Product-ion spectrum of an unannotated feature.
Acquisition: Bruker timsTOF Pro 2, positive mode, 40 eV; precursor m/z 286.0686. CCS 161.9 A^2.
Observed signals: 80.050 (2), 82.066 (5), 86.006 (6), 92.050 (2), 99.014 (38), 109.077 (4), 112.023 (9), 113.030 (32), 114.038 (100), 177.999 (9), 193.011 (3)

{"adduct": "[M+H]+", "precursor_ion": "C11H16N3O2S2+", "formula": "C11H15N3O2S2", "rdbe": "6", "smiles": "CCc1ncc(S(=O)(=O)NC2(C#N)CC2(C)C)s1", "name": "N-(1-cyano-2,2-dimethylcyclopropyl)-2-ethyl-1,3-thiazole-5-sulfonamide"}
